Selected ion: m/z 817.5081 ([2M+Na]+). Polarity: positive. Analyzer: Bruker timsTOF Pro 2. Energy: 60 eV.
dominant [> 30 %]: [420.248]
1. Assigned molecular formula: C21H31N7O
